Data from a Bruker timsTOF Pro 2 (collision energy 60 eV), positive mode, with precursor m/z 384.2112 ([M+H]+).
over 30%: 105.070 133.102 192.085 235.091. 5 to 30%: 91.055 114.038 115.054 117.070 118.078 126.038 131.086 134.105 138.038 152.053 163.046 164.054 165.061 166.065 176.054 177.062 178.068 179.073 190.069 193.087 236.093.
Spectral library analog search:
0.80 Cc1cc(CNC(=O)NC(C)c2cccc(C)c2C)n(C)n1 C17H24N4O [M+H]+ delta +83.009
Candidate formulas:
C22H29N3OS (+2.1 ppm), C13H30ClN7O4 (-2.2 ppm), C23H30NO2P (+6.5 ppm); 53 CHNOPSFCl formulas within 10 ppm
What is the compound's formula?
C22H29N3OS
Peak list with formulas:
192.085 C11H14NS+; 133.102 C10H13+; 105.070 C8H9+
Which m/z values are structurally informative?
91.055 = benzyl/tropylium
Total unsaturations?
10
Please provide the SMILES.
Cc1ccc(C(C)NC(=O)N2CCC(c3nc4c(s3)CCC4)CC2)cc1C
